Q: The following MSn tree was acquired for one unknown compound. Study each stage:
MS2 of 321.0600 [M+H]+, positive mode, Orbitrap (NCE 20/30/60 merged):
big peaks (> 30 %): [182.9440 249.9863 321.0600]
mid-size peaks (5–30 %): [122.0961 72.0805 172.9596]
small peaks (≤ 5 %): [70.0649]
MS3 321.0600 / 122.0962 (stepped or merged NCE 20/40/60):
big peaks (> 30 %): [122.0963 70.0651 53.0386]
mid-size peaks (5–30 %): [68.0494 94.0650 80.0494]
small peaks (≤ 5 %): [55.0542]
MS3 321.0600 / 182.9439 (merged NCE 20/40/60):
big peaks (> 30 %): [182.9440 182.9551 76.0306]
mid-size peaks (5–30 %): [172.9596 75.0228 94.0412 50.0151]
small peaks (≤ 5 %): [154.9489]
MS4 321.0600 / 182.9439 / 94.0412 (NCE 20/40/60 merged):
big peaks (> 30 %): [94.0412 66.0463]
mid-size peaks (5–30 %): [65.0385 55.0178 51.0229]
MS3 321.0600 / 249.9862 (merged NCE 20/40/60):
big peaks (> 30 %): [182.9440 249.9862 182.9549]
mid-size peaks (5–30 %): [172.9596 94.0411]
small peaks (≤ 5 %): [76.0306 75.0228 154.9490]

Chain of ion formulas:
C15H18BrN2O+, minus C7H6BrNO gives C8H12N+
C15H18BrN2O+, minus C8H14N2 gives C7H4BrO+
C15H18BrN2O+, minus C4H9N gives C11H9BrNO+
{"formula": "C15H17BrN2O", "smiles": "c1(Br)ccc(C(=O)NCC#CCN2CCCC2)cc1"}
